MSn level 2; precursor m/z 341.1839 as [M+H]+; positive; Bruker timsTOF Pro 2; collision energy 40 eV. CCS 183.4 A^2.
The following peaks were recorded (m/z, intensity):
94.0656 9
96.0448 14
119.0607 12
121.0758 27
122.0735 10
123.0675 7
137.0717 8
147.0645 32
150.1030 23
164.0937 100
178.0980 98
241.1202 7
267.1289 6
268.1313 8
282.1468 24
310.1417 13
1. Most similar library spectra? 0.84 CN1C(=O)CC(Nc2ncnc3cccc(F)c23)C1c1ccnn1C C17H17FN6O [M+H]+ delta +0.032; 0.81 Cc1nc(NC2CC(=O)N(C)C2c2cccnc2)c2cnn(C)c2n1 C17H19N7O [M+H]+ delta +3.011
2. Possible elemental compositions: C18H23F3N2O (+1.1 ppm), C16H20N8O (+1.8 ppm), C15H33ClN2S2 (-2.2 ppm), C16H28N4S2 (+3.2 ppm); 41 CHNOPSFCl formulas within 10 ppm
3. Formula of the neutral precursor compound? C16H20N8O
4. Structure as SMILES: Cc1nc(NC2CC(=O)N(C)C2c2ccnn2C)c2cnn(C)c2n1
